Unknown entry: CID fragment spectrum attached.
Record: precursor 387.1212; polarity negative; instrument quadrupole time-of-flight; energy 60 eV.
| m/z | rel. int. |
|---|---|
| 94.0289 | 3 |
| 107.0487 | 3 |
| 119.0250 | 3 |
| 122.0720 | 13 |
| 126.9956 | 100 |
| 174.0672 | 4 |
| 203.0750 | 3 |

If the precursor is [M-H]-, then M = 387.1212 + 1.0073 = 388.1285 Da.
For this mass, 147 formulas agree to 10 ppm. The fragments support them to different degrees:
C16H21FN2O8 +0.7 ppm, 100%
C18H18F2N6S +0.8 ppm, 100%
C20H24N2O2S2 +1.4 ppm, 100%
C19H21ClN4O3 -4.5 ppm, 100%
The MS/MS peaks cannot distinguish C19H21ClN4O3 from C16H21FN2O8. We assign C19H21ClN4O3 (-4.5 ppm error, RDBE 11).
Product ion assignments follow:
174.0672 C9H8N3O-, loss of C10H12ClNO2
126.9956 C6H4ClO-, loss of C13H16N4O2
122.0720 C6H8N3-, loss of C13H12ClNO3
The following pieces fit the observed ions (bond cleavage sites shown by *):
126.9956 *Oc1ccccc1Cl
122.0720 *Nc1cnc(CC)nc1
These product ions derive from CCc1ncc(NC(=O)C2CC(=O)N(CCOc3ccccc3Cl)C2)cn1, molecular formula C19H21ClN4O3.
